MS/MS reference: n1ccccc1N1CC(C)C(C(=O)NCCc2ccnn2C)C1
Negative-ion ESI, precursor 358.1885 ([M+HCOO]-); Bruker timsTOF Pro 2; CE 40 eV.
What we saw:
| m/z | rel. int. | ion |
|---|---|---|
| 312.184 | 100 | C17H22N5O- |
| 204.115 | 60 | C11H14N3O- |
| 95.062 | 34 | C5H7N2- |
| 175.087 | 16 | C10H11N2O- |
| 189.101 | 9 |  |
| 93.045 | 7 | C5H5N2- |
| 283.159 | 4 | C16H19N4O- |
| 175.020 | 3 |  |
Ion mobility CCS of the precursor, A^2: 193.2
